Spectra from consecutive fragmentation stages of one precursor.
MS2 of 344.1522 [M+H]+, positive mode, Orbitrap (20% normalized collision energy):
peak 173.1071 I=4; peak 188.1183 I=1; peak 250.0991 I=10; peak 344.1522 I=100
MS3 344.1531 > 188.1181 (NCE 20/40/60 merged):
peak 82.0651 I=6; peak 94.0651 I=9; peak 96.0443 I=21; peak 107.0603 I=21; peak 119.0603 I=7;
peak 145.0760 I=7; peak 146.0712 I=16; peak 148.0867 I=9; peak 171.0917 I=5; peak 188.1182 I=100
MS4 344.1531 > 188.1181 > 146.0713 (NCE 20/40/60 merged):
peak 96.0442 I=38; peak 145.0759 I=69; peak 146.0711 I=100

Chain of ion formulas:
C19H23ClN3O+ -(C8H9ClO)-> C11H14N3+ -(C3H6)-> C8H8N3+
- Which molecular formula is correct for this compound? C19H22ClN3O
- Can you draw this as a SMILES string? COc1cccc(CN2CCC3CN(c4ccccn4)CC32)c1Cl
